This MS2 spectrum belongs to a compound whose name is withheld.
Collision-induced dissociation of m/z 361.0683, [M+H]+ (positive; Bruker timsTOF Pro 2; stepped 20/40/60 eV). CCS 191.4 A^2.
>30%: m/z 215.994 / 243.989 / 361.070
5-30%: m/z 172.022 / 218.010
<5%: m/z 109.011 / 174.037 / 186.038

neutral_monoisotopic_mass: 360.0602
Q: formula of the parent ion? C17H17N2O3S2+
Q: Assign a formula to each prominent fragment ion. 243.989 C12H6NOS2+; 218.010 C11H8NS2+; 215.994 C11H6NS2+
m/z 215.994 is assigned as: C11H6NS2+
Product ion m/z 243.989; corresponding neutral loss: C5H11NO2
So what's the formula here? C17H16N2O3S2
How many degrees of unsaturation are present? 11
Groups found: amide, benzene ring, thiophene, thiazole
State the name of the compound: 5-(1,3-benzothiazol-2-yl)-N-[(1,4-dioxan-2-yl)methyl]thiophene-2-carboxamide
Identify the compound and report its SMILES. O=C(NCC1COCCO1)c1ccc(-c2nc3ccccc3s2)s1
